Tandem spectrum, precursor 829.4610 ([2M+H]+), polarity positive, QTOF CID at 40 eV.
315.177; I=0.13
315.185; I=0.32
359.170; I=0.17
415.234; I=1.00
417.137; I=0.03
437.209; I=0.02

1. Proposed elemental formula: C22H30N4O4
2. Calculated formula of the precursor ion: C44H61N8O8+
3. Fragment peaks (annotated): 415.234 C22H31N4O4+
4. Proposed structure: Cc1cc(=O)c(-c2noc(C3CCN(C(=O)OC(C)(C)C)C(C)C3)n2)c2n1CCC2
